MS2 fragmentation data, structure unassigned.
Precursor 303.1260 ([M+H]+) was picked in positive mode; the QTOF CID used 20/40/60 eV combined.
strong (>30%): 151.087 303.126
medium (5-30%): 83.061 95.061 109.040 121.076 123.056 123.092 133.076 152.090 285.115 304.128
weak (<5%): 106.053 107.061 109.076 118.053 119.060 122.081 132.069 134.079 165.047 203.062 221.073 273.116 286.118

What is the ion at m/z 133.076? C8H9N2+. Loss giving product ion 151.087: C7H5FN2O. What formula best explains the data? C15H15FN4O2. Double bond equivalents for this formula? 10. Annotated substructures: aniline nitrogen, benzene ring, imidazole, aryl fluoride. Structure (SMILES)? c1(NC2CCOC2c2nccn2C)nc2cc(F)ccc2o1.
